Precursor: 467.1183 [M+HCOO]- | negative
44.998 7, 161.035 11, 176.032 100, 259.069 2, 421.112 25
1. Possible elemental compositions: C19H17F3N4O4 (-0.2 ppm), C12H23FN2O13 (+4.0 ppm), C19H29Cl2O4P (+4.8 ppm); 121 CHNOPSFCl formulas within 5 ppm
2. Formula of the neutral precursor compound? C19H17F3N4O4
3. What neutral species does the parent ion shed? CH2O2 (formic acid from the adduct) to 421.112
4. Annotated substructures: urea; benzene ring; furan; trifluoromethyl
5. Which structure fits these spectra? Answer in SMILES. FC(F)(F)Oc1ccc(NC(=O)NCCCn2nc(-c3ccco3)ccc2=O)cc1
6. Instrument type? Orbitrap ID-X
7. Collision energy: 20% (normalized)
